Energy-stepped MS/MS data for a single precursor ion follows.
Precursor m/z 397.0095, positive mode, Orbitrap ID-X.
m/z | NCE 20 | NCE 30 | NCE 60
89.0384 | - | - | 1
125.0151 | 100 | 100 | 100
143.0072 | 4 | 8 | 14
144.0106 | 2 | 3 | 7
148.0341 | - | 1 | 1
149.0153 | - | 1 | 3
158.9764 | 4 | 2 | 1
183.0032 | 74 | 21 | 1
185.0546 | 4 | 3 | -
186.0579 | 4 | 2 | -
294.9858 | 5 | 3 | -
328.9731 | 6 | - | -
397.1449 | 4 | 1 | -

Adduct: [M+H]+
Fragments: 183.0032 C9H8ClS+, 125.0151 C7H6Cl+
Formula: C18H15Cl3N2S
Smiles: Clc1ccc(CSC(Cn2ccnc2)c2ccc(Cl)cc2Cl)cc1
Name: sulconazole
